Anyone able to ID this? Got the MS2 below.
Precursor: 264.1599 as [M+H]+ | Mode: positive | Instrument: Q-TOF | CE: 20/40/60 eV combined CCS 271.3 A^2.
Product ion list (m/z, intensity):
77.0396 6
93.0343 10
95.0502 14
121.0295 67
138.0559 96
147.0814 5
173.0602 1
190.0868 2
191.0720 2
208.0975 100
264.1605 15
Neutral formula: C15H21NO3. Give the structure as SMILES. CC(C)(C)OC1CC(Oc2ccc(C(N)=O)cc2)C1.
